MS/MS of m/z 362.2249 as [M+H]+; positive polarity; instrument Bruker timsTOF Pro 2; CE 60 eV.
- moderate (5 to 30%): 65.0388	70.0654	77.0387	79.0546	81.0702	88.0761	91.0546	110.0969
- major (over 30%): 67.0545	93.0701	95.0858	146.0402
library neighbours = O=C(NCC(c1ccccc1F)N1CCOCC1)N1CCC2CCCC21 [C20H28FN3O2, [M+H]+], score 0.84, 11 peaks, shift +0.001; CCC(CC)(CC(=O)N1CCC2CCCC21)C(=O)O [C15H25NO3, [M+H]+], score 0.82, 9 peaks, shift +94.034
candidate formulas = C12H30ClF2N7O (+2.2 ppm), C20H28FN3O2 (+3.0 ppm), C15H29ClFN7 (+5.3 ppm); 28 CHNOPSFCl formulas within 10 ppm
formula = C20H28FN3O2
fragments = 146.0402 C9H5FN+; 95.0858 C7H11+; 67.0545 C5H7+
smiles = C1CN(C(CNC(=O)N2CCC(C3CC3)C2)c2ccccc2F)CCO1
